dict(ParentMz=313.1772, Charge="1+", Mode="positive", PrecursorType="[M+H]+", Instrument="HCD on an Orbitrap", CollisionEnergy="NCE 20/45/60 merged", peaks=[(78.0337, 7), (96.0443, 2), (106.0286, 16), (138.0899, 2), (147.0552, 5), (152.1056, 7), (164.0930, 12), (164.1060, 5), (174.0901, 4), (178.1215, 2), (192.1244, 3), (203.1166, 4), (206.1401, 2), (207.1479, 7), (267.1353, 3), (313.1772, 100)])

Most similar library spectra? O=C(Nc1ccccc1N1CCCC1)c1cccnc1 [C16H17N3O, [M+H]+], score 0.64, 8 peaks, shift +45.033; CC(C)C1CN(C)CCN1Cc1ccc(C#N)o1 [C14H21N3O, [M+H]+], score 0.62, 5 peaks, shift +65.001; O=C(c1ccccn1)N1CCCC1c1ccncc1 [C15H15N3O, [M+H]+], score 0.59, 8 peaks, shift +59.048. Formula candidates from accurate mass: C16H20N6O (+0.2 ppm), C13H29O6P (-0.8 ppm), C12H25FN2O6 (+0.8 ppm), C16H28N2S2 (+1.7 ppm), C11H20F4N6 (+4.4 ppm); 15 CHNOPSFCl formulas within 5 ppm. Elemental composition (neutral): C16H20N6O. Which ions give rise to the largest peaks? 267.1353 C14H15N6+, 207.1479 C10H17N5+, 203.1166 C10H13N5+, 174.0901 C9H10N4+, 164.0930 C7H10N5+, 152.1056 C7H12N4+, 106.0286 C6H4NO+, 78.0337 C5H4N+. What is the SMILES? CN(C)c1nc(N2CCCC2)ncc1NC(=O)c1cccnc1.
